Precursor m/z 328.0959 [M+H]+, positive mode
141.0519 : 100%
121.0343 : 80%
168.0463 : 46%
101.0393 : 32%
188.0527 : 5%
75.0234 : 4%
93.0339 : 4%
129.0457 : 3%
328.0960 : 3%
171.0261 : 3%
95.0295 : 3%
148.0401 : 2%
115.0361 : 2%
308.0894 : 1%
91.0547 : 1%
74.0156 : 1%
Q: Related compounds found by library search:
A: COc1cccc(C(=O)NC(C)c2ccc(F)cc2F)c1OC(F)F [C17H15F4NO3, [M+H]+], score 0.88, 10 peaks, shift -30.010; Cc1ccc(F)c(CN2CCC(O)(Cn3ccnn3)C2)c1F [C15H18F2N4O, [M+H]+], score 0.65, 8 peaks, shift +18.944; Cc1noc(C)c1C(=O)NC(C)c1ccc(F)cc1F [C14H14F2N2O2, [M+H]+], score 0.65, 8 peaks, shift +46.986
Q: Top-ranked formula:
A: C16H13F4NO2
Q: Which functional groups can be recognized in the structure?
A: amide, benzene ring, aryl fluoride
Q: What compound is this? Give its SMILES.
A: c1(F)ccc(C(C)NC(=O)c2ccccc2OC(F)F)c(F)c1
Q: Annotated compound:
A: 2-(difluoromethoxy)-N-[(1R)-1-(2,4-difluorophenyl)ethyl]benzamide
Q: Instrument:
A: Bruker timsTOF Pro 2
Q: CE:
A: stepped 20/40/60 eV
Q: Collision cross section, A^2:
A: 167.4
